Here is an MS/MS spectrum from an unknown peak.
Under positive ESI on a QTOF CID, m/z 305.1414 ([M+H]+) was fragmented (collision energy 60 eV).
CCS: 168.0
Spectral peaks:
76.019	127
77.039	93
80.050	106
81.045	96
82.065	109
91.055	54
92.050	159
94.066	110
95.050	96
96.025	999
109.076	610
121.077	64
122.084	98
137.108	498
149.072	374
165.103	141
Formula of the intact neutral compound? C15H17FN4O2. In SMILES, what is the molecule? CCc1n[nH]c(=O)c(CNC(=O)c2ccc(F)cn2)c1CC.
